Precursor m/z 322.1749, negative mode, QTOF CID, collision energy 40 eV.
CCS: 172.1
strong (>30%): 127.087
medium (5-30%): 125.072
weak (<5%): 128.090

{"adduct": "[M-H]-", "formula": "C14H24F3N3O2", "groups": "amide, urea, piperidine, trifluoromethyl", "smiles": "CC(C)(C)CC(NC(=O)N1CCC(C(N)=O)CC1)C(F)(F)F", "name": "N1-(1,1,1-trifluoro-4,4-dimethylpentan-2-yl)piperidine-1,4-dicarboxamide"}
